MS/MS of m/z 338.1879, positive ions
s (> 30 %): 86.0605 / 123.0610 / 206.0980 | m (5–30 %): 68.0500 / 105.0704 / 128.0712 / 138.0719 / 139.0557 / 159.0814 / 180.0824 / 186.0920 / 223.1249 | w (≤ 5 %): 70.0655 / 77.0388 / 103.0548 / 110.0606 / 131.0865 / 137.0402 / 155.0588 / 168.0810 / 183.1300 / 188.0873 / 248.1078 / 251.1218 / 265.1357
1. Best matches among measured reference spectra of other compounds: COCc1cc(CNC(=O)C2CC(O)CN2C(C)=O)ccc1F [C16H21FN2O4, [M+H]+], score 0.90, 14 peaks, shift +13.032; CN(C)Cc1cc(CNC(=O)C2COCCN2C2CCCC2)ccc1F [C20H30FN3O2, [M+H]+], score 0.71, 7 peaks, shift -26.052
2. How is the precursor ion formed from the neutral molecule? [M+H]+
3. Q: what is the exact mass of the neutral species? 337.1802
4. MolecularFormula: C17H24FN3O3
5. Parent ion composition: C17H25FN3O3+
6. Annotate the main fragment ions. 223.1249 C12H16FN2O+, 206.0980 C12H13FNO+, 138.0719 C8H9FN+, 128.0712 C6H10NO2+, 123.0610 C8H8F+, 105.0704 C8H9+, 86.0605 C4H8NO+, 68.0500 C4H6N+
7. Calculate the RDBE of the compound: 7
8. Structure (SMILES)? C1C(O)CN(C(C)=O)C1C(=O)NCc1ccc(F)c(CN(C)C)c1
9. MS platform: Bruker timsTOF Pro 2
10. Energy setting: 40 eV
11. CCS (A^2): 173.5
